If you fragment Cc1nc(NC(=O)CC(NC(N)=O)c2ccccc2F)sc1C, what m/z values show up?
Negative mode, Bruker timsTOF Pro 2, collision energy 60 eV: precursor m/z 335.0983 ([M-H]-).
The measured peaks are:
- abundant (> 30 %): 112.0109 126.0231 126.0256 127.0326 141.0472 144.0569
- less abundant (5–30 %): 75.0236 95.0301 117.0345 141.0438 143.0582 143.0605 143.0629 144.0658 151.0316 154.0508 154.0556 159.0522 169.0416 195.0913
CCS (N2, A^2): 179.9
